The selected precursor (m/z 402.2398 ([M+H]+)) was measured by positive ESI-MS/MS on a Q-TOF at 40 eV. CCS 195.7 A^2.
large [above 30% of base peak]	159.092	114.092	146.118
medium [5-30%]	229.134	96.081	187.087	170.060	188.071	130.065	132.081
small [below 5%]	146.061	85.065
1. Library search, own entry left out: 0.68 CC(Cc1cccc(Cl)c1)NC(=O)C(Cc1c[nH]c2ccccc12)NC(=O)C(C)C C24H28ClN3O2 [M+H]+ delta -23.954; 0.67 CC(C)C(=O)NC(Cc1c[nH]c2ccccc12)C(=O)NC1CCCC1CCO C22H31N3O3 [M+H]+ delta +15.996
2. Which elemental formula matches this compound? C22H31N3O4
3. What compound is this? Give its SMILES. COC1(CO)CCN(C(=O)C(Cc2c[nH]c3ccccc23)NC(=O)C(C)C)CC1
4. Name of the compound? N-{1-[4-(hydroxymethyl)-4-methoxypiperidin-1-yl]-3-(1H-indol-3-yl)-1-oxopropan-2-yl}-2-methylpropanamide
